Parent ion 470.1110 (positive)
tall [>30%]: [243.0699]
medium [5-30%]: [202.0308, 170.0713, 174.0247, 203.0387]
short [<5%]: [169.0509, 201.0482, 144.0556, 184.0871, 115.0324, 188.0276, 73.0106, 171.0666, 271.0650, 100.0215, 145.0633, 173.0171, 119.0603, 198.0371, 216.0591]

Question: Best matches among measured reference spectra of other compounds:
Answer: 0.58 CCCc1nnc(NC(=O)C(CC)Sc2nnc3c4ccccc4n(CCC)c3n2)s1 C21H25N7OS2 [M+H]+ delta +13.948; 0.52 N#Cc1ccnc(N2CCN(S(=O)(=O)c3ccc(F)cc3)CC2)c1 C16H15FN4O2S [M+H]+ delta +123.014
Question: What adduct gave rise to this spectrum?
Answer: [M+H]+
Question: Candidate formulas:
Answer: C14H24N5O9PS (+1.0 ppm), C25H19N5OS2 (+1.3 ppm), C15H20N9O5PS (-1.8 ppm), C11H22F3N7O6S2 (+2.6 ppm); 171 CHNOPSFCl formulas within 5 ppm
Question: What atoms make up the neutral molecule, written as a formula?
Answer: C25H19N5OS2
Question: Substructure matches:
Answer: amide, thioether, benzene ring, indole
Question: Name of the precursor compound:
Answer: inauhzin
Question: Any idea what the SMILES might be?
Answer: CCC(Sc1nnc2c(n1)[nH]c1ccccc12)C(=O)N1c2ccccc2Sc2ccccc21
Question: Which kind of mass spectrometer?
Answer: Orbitrap ID-X
Question: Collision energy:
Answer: 60% (normalized)
